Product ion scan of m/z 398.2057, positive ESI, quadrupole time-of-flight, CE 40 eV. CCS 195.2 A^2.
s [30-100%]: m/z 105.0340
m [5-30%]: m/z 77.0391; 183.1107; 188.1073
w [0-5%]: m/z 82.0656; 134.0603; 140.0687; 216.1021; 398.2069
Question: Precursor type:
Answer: [M+H]+
Question: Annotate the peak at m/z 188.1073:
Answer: C12H14NO+
Question: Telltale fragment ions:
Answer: 105.0340 = benzoyl, 77.0391 = phenyl
Question: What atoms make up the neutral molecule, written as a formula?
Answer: C20H26F3N3O2
Question: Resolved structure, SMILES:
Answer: c1(C(=O)N2CCC(C(=O)N3CCN(C(C)C(F)(F)F)CC3)CC2)ccccc1
Question: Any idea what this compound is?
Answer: 1-(1-benzoylpiperidine-4-carbonyl)-4-(1,1,1-trifluoropropan-2-yl)piperazine
